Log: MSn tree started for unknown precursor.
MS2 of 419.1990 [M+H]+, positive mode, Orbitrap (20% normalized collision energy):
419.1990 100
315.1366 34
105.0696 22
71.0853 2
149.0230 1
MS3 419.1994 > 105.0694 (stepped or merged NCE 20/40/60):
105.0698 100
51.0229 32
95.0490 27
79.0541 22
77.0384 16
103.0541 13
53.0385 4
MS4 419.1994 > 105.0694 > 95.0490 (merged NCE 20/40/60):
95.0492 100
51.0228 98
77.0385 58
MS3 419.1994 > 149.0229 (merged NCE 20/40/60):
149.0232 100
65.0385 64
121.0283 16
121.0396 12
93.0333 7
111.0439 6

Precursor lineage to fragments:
C23H24FN6O+ -(C15H15FN6O)-> C8H9+
Q: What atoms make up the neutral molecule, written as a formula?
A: C23H23FN6O
Q: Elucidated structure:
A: CC(Nc1nc(N2CCOCC2)c2cnn(-c3ccc(F)cc3)c2n1)c1ccccc1
